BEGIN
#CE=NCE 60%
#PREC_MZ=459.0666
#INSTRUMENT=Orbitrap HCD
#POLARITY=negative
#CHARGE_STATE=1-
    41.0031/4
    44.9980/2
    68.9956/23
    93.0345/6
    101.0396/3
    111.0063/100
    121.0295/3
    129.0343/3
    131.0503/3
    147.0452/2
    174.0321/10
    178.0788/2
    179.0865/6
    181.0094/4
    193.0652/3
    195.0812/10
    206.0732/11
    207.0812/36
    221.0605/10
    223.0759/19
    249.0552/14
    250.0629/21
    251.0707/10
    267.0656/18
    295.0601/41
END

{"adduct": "[M-H]-", "candidate_formulas": "C13H12F3N10O4P (+1.3 ppm), C21H23ClF2O3S2 (-1.4 ppm), C21H14F6O5 (-1.4 ppm), C21H20ClF3O4S (+3.4 ppm), C13H24ClF3N2O6S2 (+4.9 ppm); 216 CHNOPSFCl formulas within 5 ppm", "formula": "C21H14F6O5", "precursor_ion": "C21H13F6O5-", "groups": "ester, benzene ring, trifluoromethyl", "smiles": "CC(OC(=O)c1ccc(Cc2c(O)c3ccccc3oc2=O)cc1)(C(F)(F)F)C(F)(F)F", "name": "Tecarfarin"}
